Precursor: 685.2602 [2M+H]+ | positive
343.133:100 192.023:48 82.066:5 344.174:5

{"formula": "C16H18N6OS", "smiles": "n1c(C(=O)N2CCC(c3ncc[nH]3)CC2)csc1-c1cnn(C)c1", "name": "4-(1H-imidazol-2-yl)-1-[2-(1-methyl-1H-pyrazol-4-yl)-1,3-thiazole-4-carbonyl]piperidine", "instrument": "Bruker timsTOF Pro 2", "collision_energy": "60 eV", "ccs": "253.0"}
